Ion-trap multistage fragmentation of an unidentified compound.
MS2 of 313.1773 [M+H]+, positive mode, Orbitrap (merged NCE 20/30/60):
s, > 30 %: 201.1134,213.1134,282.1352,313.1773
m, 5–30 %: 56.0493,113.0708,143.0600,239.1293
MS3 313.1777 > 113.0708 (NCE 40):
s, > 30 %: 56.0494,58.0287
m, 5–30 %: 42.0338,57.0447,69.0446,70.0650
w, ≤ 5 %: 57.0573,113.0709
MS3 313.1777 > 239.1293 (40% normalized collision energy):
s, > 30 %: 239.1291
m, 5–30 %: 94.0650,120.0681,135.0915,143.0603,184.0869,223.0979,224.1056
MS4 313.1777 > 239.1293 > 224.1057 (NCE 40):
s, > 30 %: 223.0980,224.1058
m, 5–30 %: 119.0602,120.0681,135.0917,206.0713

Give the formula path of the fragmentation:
C16H21N6O+ -(C11H12N4)-> C5H9N2O+
C16H21N6O+ -(C2H6N2O)-> C14H15N4+ -(CH3)-> C13H12N4+
Formula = C16H20N6O
Smiles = CNC(=O)NC1CN(c2nc(-c3ccncc3)nc(C)c2C)C1
